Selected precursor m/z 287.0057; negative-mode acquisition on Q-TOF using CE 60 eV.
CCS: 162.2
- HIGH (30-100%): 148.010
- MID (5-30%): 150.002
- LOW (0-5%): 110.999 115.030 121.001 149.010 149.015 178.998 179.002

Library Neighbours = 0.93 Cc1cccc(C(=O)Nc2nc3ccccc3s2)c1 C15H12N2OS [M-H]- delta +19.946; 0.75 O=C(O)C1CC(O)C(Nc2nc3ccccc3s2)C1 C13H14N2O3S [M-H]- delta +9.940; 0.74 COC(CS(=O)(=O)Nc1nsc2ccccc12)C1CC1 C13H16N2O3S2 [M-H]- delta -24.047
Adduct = [M-H]-
Candidate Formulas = C14H9ClN2OS (+2.0 ppm), C7H8F3N2O5P (+2.4 ppm), C10H9ClN2O6 (-6.7 ppm), C16H7ClF2O (-8.2 ppm), C14H6ClFN2O2 (+9.7 ppm); 60 CHNOPSFCl formulas within 10 ppm
Formula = C14H9ClN2OS
Fragments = 148.010 C7H4N2S-
Smiles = O=C(Nc1nc2ccccc2s1)c1ccc(Cl)cc1
Name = N-(1,3-benzothiazol-2-yl)-4-chlorobenzamide
